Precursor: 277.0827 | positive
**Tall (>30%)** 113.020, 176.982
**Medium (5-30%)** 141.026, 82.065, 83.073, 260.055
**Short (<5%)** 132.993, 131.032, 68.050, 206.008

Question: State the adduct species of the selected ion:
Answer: [M+H]+
Question: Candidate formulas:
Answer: C14H16N2S2 (-0.2 ppm), C11H14F2N2O2S (+3.7 ppm), C13H21ClS2 (-6.9 ppm), C14H13FN2OS (+7.8 ppm), C10H16N2O5S (-9.3 ppm); 40 CHNOPSFCl formulas within 10 ppm
Question: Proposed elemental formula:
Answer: C11H14F2N2O2S
Question: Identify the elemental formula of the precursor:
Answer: C11H15F2N2O2S+
Question: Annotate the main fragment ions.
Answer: 260.055 C11H12F2NO2S+, 176.982 C6H3F2O2S+, 113.020 C6H3F2+, 83.073 C5H9N+, 82.065 C5H8N+
Question: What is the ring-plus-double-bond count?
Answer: 5
Question: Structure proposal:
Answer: NCC1CCN(S(=O)(=O)c2cc(F)cc(F)c2)C1
Question: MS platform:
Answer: Bruker timsTOF Pro 2
Question: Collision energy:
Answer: 40 eV
